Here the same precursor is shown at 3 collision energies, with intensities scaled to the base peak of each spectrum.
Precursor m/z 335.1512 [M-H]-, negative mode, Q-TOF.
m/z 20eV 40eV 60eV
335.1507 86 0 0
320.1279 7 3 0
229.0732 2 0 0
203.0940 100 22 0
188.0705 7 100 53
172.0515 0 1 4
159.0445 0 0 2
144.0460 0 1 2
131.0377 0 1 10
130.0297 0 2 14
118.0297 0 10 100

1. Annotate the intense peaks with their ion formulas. 203.0940 C10H11N4O-; 130.0297 C8H4NO-
2. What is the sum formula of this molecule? C19H20N4O2
3. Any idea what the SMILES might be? COc1ccc(-c2nc(CNC(=O)Cc3ccccc3C)n[nH]2)cc1
